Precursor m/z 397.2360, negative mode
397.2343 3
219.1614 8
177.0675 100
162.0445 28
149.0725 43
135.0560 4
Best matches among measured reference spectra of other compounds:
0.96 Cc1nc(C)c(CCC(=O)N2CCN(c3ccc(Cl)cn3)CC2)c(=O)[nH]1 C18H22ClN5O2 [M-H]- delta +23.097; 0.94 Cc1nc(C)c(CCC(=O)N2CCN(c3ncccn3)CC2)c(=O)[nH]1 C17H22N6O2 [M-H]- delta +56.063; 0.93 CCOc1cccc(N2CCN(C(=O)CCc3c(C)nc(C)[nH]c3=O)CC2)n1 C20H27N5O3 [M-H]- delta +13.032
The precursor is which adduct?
[M-H]-
Possible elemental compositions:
C21H30N6O2 (+0.6 ppm), C21H38N2OS2 (+1.8 ppm), C19H35N4O3P (-3.5 ppm), C23H36F2OS (-5.6 ppm); 53 CHNOPSFCl formulas within 10 ppm
Chemical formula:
C21H30N6O2
Formula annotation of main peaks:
219.1614 C12H19N4-; 177.0675 C9H9N2O2-; 149.0725 C8H9N2O-; 135.0560 C7H7N2O-
Compute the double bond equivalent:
10
Proposed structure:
O=C(CCc1c(C)nc(C)[nH]c1=O)N1CCN(c2ccc(CN(C)C)cn2)CC1
MS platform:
Bruker timsTOF Pro 2
Energy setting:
40 eV
CCS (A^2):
207.4
